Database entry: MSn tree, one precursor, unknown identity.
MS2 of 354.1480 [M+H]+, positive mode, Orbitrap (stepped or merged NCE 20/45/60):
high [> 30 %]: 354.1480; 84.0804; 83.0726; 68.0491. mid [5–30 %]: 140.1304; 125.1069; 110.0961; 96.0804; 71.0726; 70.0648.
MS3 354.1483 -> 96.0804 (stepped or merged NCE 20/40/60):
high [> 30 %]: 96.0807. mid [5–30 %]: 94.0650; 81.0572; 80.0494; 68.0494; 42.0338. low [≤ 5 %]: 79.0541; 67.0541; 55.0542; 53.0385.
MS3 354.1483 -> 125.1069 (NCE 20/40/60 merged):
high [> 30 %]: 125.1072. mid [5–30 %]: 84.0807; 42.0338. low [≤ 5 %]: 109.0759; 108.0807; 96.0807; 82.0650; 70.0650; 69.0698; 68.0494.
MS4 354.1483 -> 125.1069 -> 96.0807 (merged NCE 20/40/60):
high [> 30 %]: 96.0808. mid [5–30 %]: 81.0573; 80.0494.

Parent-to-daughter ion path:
C16H24N3O4S+ -(C10H14N2O4S)-> C6H10N+
C16H24N3O4S+ -(C9H11NO4S)-> C7H13N2+ -(CH3N)-> C6H10N+
- Write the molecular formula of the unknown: C16H23N3O4S
- Which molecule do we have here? N-{1-azabicyclo[2.2.2]octan-3-yl}-N,2,5-trimethyl-3-nitrobenzene-1-sulfonamide
- Which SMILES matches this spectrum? Cc1cc([N+](=O)[O-])c(C)c(S(=O)(=O)N(C)C2CN3CCC2CC3)c1
